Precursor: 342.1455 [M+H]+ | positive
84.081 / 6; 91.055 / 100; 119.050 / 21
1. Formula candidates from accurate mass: C11H19N9O2S (-0.1 ppm), C18H19N3O4 (+2.0 ppm), C16H16FN7O (-5.3 ppm), C18H22ClF2NO (+7.1 ppm), C11H24N3O7P (+8.9 ppm); 55 CHNOPSFCl formulas within 10 ppm
2. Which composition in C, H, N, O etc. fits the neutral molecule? C18H19N3O4
3. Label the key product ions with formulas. 119.050 C8H7O+, 91.055 C7H7+, 84.081 C5H10N+
4. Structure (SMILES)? O=C(O)c1cnn(C2CCN(C(=O)C3COc4ccccc43)CC2)c1
5. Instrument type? Bruker timsTOF Pro 2
6. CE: 60 eV
7. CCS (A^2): 183.2
